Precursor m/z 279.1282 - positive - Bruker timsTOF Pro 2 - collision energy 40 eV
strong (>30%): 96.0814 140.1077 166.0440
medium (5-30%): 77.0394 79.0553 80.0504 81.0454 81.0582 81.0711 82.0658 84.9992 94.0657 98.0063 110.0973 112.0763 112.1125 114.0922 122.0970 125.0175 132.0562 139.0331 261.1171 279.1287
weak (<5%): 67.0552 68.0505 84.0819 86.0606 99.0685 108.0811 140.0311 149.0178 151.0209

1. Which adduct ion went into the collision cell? [M+H]+
2. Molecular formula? C13H18N4OS
3. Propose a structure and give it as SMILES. Cc1nsc(NCCN2CC3CCC(C2)O3)c1C#N
